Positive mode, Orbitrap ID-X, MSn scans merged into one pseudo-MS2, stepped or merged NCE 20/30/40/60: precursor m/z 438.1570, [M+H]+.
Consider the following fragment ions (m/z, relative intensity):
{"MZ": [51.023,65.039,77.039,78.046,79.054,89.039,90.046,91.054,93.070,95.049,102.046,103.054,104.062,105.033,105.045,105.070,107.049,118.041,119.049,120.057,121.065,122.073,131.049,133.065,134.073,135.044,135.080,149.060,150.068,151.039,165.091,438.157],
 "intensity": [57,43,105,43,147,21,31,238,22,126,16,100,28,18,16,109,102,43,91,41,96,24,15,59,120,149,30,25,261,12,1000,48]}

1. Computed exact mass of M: 437.1499
2. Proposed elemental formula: C22H20FN5O4
3. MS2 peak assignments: 165.091 C10H13O2+, 135.044 C8H7O2+, 95.049 C6H7O+, 91.054 C7H7+, 79.054 C6H7+
4. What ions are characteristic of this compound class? 121.065 = methoxybenzyl, 107.049 = hydroxybenzyl, 91.054 = benzyl/tropylium, 77.039 = phenyl
5. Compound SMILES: COc1ccc(CCNc2ncc3c(=O)n(-c4cccc(F)c4)c(=O)[nH]c3n2)cc1OC
